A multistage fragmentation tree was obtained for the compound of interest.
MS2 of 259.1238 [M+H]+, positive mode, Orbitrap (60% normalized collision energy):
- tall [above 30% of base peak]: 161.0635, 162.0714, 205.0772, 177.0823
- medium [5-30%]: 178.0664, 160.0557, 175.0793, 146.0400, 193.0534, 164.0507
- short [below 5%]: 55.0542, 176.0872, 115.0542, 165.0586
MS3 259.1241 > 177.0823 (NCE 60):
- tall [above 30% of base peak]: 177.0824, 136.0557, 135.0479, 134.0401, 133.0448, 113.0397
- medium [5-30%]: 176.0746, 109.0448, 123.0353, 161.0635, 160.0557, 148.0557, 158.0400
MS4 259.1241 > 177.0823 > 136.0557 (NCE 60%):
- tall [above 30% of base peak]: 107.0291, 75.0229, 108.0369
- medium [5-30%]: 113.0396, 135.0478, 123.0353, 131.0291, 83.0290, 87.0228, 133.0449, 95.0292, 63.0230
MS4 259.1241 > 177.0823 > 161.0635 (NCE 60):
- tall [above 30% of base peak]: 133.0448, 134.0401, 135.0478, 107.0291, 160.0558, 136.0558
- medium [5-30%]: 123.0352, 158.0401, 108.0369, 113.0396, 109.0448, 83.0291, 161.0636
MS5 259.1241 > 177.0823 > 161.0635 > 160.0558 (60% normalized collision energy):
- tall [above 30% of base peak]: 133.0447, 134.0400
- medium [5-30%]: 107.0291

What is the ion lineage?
C15H16FN2O+ -(C5H6O)-> C10H10FN2+ -(C2H3N)-> C8H7FN+
C15H16FN2O+ -(C5H6O)-> C10H10FN2+ -(H2N)-> C10H8FN+ -(H)-> C10H7FN+
formula: C15H15FN2O
smiles: Cc1cc(C(=O)NCC2CC2)c2ccc(F)cc2n1
